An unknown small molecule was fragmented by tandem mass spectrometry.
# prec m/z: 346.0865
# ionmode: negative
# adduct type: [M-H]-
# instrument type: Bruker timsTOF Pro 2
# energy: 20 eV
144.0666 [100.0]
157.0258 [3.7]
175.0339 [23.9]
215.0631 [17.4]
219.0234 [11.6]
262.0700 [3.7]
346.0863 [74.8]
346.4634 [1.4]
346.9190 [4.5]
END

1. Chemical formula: C16H17N3O4S
2. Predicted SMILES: O=C(O)CC1CN(C(=O)Cc2csc(-c3cccnc3)n2)CCO1
